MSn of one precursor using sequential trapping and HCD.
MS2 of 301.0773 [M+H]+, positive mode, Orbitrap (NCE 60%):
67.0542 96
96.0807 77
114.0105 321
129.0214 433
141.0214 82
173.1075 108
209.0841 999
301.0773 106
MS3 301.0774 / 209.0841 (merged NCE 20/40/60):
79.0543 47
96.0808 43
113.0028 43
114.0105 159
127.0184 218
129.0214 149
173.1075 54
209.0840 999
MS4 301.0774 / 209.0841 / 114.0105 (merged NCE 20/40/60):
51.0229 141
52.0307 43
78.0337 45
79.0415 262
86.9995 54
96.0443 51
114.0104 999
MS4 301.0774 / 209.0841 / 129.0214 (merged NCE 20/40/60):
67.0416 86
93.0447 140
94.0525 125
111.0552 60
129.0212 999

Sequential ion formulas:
C13H18ClN2O2S+, minus C2H4O2S gives C11H14ClN2+, minus C6H9N gives C5H5ClN+
C13H18ClN2O2S+, minus C2H4O2S gives C11H14ClN2+, minus C6H8 gives C5H6ClN2+
Question: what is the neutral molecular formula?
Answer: C13H17ClN2O2S
Question: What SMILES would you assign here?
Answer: O=S1(=O)CCC2(CCCN(c3ccncc3Cl)C2)C1
